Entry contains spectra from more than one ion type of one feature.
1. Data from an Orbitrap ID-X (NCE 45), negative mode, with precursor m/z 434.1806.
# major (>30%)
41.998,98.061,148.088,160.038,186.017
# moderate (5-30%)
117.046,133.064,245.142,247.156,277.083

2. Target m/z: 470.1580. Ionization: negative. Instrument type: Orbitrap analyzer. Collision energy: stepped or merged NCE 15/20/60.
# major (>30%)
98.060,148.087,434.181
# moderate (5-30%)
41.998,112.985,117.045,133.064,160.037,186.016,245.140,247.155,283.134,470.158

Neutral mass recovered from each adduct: 435.1879 from 434.1806 as [M-H]-; 435.1886 from 470.1580 as [M+Cl]-.
FORMULA: C21H24F3N5O2
FRAGMENTS: from the [M-H]- precursor, 186.017 C8H3F3NO-, 160.038 C7H5F3N-, 148.088 C8H10N3-, 98.061 C5H8NO-, 41.998 CNO-
SMILES: Cn1c(CNC(=O)C2CCC2)nc2c1CN(C(=O)Nc1ccc(C(F)(F)F)cc1)CC2
